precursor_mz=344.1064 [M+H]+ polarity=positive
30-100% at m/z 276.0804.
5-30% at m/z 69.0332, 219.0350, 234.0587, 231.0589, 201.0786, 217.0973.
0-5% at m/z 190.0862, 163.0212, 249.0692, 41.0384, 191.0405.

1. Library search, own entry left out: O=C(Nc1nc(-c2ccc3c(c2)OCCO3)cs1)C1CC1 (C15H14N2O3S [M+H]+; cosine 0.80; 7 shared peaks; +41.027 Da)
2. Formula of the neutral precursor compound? C17H17N3O3S
3. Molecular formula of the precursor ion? C17H18N3O3S+
4. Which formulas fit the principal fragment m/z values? 276.0804 C13H14N3O2S+; 231.0589 C12H11N2OS+; 69.0332 C4H5O+
5. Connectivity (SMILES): Cc1sc(NC(=O)C2CC2)nc1-c1ccc2c(c1)N(C)C(=O)CO2
6. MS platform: Orbitrap ID-X
7. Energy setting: 60% (normalized)
